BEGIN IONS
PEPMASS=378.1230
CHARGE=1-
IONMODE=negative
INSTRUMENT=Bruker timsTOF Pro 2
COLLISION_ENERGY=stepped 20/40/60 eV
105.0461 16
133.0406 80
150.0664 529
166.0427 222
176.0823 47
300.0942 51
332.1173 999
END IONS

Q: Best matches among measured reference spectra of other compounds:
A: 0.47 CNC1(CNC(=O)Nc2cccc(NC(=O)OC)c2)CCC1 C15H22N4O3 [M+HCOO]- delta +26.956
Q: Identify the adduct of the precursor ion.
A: [M+HCOO]-
Q: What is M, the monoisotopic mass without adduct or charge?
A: 333.1244
Q: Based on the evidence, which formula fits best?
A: C17H20ClN3O2
Q: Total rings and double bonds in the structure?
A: 9
Q: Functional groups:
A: methoxy, urea, benzene ring, pyridine, aryl chloride
Q: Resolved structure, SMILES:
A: COC(c1ccc(Cl)cc1)C(C)NC(=O)NCc1ccncc1
Q: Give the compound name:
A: 1-[1-(4-chlorophenyl)-1-methoxypropan-2-yl]-3-[(pyridin-4-yl)methyl]urea
